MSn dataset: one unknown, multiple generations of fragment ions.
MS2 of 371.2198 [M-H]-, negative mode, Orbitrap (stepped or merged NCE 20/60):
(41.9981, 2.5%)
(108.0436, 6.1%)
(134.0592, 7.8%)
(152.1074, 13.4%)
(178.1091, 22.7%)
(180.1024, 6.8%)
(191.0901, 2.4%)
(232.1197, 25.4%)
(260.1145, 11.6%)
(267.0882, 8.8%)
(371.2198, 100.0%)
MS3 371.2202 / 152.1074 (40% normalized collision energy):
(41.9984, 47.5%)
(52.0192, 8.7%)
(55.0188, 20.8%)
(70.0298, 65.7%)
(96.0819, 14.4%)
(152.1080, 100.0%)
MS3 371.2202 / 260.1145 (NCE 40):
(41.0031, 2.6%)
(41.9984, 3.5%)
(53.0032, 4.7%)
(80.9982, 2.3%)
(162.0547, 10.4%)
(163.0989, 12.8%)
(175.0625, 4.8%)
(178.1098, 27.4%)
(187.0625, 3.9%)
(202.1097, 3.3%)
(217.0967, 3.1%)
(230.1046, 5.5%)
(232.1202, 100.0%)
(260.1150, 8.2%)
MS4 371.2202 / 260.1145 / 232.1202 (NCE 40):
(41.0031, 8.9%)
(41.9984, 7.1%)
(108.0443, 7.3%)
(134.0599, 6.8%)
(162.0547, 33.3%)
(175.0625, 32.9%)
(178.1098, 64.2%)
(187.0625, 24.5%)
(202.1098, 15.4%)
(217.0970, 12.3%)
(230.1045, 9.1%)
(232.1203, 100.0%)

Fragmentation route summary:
C19H27N6O2-, minus C10H13N5O gives C9H14NO-
C19H27N6O2-, minus C7H13N gives C12H14N5O2-, minus CO gives C11H14N5O-
Q: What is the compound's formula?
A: C19H28N6O2
Q: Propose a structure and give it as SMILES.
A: O=C(Nc1cnc(N2CCNCC2)nc1)C1CC(=O)N(C2CCCCC2)C1
